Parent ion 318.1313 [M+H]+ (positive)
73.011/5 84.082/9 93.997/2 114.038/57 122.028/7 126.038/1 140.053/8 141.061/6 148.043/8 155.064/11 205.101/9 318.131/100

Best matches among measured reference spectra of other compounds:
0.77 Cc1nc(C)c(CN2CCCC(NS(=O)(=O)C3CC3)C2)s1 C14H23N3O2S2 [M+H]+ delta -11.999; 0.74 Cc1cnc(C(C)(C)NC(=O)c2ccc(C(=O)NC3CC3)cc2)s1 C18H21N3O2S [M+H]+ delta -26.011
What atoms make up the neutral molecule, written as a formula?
C13H23N3O2S2
Assigned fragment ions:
205.101 C8H17N2O2S+; 155.064 C7H11N2S+; 148.043 C5H10NO2S+; 141.061 C7H11NS+; 140.053 C7H10NS+; 122.028 C3H8NO2S+; 114.038 C5H8NS+; 84.082 C5H10N+
Is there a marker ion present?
84.082 = tetrahydropyridinium (piperidine type)
Suggested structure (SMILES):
Cc1nc(C)c(C(C)N(C)S(=O)(=O)N2CCCCC2)s1
MS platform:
Bruker timsTOF Pro 2
CE:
20/40/60 eV combined
CCS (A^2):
172.0
